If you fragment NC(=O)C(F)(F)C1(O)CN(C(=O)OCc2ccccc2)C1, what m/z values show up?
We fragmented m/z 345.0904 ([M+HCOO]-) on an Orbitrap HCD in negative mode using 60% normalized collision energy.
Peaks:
S (above 30% of base peak): 41.998 [CNO-]
M (5-30%): 50.003 [C3N-] 64.019 84.025 [C4H3FN-] 107.050 [C7H7O-] 128.015 [C8H2NO-] 132.997 [C4HF2NO2-] 148.021 [C5H4F2NO2-]
W (below 5%): 44.998 [CHO2-] 57.014
